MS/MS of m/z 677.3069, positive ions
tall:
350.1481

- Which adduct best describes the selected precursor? [2M+Na]+
- Monoisotopic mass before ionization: 327.1583
- Which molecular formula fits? C18H21N3O3
- Instrument: Bruker timsTOF Pro 2
- Which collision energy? stepped 20/40/60 eV
- Collision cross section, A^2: 262.3
